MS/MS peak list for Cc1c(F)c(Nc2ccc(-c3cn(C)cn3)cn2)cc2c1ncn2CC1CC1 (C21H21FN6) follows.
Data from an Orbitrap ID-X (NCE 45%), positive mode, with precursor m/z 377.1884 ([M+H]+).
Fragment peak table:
303.1358,1.00
173.0824,0.76
377.1889,0.51
357.1823,0.49
302.1281,0.49
315.1358,0.38
323.1419,0.38
55.0542,0.23
307.1107,0.22
316.1436,0.15
335.1416,0.13
146.0714,0.13
